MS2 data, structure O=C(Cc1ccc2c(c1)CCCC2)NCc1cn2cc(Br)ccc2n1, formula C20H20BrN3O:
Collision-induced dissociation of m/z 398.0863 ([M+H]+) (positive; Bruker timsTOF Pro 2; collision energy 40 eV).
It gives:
m/z | Int. | ion
145.1021 | 146 | C11H13+
182.9562 | 24 | 
208.9716 | 999 | C8H6BrN2+
225.9984 | 87 | C8H9BrN3+
Collision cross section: 195.9
